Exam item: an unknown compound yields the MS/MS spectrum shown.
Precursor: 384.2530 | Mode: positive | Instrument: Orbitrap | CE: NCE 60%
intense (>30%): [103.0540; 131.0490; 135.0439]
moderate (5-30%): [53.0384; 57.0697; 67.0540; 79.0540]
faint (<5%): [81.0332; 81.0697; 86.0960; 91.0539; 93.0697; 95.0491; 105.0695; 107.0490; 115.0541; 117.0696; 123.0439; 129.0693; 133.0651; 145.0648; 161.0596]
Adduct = [M+H]+
Formula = C24H33NO3
Name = guineensine
Smiles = CC(C)CNC(=O)C=CC=CCCCCCCC=Cc1ccc2c(c1)OCO2
